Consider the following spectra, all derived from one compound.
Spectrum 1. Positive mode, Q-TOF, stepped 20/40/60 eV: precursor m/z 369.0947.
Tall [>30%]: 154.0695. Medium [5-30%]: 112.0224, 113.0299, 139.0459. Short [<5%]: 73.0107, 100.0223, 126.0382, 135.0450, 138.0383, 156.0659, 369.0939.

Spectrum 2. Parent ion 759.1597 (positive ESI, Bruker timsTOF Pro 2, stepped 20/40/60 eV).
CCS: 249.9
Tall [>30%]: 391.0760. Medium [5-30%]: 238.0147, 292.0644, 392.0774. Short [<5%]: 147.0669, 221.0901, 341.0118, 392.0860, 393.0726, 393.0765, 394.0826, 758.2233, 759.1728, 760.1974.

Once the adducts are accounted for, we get 368.0874 from 369.0947 as [M+H]+; 368.0852 from 759.1597 as [2M+Na]+.
1. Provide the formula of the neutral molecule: C16H20N2O4S2
2. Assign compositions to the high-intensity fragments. from the [M+H]+ precursor, 154.0695 C8H12NS+, 139.0459 C7H9NS+
3. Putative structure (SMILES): CCC(C)(NS(=O)(=O)Cc1cccc(C(=O)O)c1)c1nc(C)cs1
